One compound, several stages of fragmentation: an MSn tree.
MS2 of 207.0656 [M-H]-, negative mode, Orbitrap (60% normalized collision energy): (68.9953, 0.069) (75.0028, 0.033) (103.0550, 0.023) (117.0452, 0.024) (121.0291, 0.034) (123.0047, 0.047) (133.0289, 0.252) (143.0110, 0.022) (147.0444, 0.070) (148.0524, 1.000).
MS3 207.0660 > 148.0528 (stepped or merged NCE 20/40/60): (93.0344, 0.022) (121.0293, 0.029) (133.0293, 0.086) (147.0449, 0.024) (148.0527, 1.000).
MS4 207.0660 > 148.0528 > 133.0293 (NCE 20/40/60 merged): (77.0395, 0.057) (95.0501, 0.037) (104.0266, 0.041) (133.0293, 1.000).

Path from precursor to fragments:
C11H11O4- -(C2H3O2)-> C9H8O2- -(CH3)-> C8H5O2-
formula: C11H12O4
smiles: COc1ccc2c(c1)CC(C(=O)O)CO2
